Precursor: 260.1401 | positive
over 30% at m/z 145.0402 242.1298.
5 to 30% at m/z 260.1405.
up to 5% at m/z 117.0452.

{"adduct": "[M+H]+", "formula": "C14H17N3O2", "precursor_ion": "C14H18N3O2+", "fragments": "242.1298 C14H16N3O+; 145.0402 C8H5N2O+", "smiles": "CCC1(O)CCN(C(=O)c2ccc3[nH]ncc3c2)C1", "instrument": "Bruker timsTOF Pro 2", "collision_energy": "20 eV", "ccs": "161.3"}
